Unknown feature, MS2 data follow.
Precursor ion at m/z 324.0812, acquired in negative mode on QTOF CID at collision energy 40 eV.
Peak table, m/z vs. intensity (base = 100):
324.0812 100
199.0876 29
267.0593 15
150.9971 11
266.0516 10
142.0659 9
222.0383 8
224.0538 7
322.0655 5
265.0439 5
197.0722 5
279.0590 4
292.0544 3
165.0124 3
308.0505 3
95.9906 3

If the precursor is [M-H]-, then M = 324.0812 + 1.0073 = 325.0885 Da.
66 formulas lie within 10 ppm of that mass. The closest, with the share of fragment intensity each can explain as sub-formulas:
C17H15N3O2S -0.1 ppm, 98%
C8H17FN7O2PS -0.4 ppm, 98%
C9H17ClFN7OS -0.9 ppm, 88%
C11H18Cl2FN5O +3.8 ppm, 69%
C10H12FN9OS +4.7 ppm, 85%
Result: C17H15N3O2S (-0.1 ppm, RDBE 12). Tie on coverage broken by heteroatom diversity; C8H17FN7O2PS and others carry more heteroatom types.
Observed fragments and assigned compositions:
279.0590 C16H11N2OS-, loss of formamide (or NH3 + CO) (CH3NO)
267.0593 C15H11N2OS-, loss of C2H3NO
266.0516 C15H10N2OS-, loss of C2H4NO
265.0439 C15H9N2OS-, loss of C2H5NO
150.9971 C6H3N2OS-, loss of C11H11NO
Assign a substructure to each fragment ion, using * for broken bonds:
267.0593 *c1ccc(C=C(C)c2nc3sccc3c(=O)[nH]2)cc1
266.0516 *c1ccc(C=C(C)c2nc3sccc3c(=O)[nH]2)cc1
265.0439 *c1ccc(C=C(C)c2nc3sccc3c(=O)[nH]2)cc1
150.9971 *c1nc2sccc2c(=O)[nH]1
Identified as N-methyl-4-(2-{4-oxo-3H,4H-thieno[2,3-d]pyrimidin-2-yl}prop-1-en-1-yl)benzamide (C17H15N3O2S); SMILES: CNC(=O)c1ccc(C=C(C)c2nc3sccc3c(=O)[nH]2)cc1
